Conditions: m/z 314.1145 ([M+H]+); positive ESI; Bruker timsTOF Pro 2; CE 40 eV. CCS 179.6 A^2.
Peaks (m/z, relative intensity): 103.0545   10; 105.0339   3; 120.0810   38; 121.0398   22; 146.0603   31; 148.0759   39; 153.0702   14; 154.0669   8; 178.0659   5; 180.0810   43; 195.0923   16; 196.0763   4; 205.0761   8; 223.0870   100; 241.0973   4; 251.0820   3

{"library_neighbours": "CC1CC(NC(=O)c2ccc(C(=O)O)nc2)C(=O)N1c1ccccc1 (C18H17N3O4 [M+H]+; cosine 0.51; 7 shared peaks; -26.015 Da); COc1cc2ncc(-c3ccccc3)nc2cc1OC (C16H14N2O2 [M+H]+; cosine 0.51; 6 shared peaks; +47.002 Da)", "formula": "C16H15N3O4", "groups": "carboxylic acid; amide; benzene ring; pyridine", "smiles": "CC(NC(=O)c1ccc(C(=O)O)nc1)(C(N)=O)c1ccccc1"}
